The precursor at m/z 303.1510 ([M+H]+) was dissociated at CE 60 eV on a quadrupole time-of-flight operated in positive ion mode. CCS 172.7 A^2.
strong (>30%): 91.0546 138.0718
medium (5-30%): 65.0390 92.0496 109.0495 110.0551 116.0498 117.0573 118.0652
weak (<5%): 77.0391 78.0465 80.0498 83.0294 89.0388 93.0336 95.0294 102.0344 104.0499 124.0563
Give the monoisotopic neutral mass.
302.1431
What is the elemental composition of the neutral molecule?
C17H19FN2O2
Which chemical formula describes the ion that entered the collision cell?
C17H20FN2O2+
Peak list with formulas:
138.0718 C8H9FN+, 110.0551 C7H7F+, 91.0546 C7H7+
Is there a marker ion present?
77.0391 = phenyl
Give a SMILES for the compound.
CCOc1ccccc1NC(=O)CNc1ccc(C)cc1F
Known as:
N-(2-ethoxyphenyl)-2-[(2-fluoro-4-methylphenyl)amino]acetamide
